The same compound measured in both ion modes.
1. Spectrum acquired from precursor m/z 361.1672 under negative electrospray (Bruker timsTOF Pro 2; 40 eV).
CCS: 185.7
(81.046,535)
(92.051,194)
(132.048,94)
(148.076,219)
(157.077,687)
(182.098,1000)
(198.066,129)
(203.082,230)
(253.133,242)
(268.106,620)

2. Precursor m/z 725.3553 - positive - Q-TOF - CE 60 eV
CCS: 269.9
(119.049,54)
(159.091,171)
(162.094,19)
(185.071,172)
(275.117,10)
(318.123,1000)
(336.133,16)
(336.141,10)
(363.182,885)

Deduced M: 362.1745 from 361.1672 as [M-H]-; 362.1740 from 725.3553 as [2M+H]+.
1. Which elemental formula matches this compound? C21H22N4O2
2. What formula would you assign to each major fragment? from the [M-H]- precursor, 268.106 C15H14N3O2-; 203.082 C11H11N2O2-; 157.077 C10H9N2-; 148.076 C9H10NO-; 81.046 C4H5N2-
3. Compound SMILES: CCNC(=O)c1cccc(CNC(=O)c2cnc(C)n2-c2ccccc2)c1
